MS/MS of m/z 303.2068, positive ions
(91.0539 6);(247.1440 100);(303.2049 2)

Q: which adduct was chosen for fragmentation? [M+H]+
So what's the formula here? C18H26N2O2
What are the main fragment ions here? 247.1440 C14H19N2O2+, 91.0539 C7H7+
Which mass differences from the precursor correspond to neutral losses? C4H8 (butene) to 247.1440
Proper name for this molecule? tert-butyl 2-benzyl-2,5-diazaspiro[3.4]octane-5-carboxylate
Structure, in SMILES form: CC(C)(C)OC(=O)N1CCCC12CN(Cc1ccccc1)C2
Instrument: Orbitrap ID-X
Which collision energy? NCE 20%
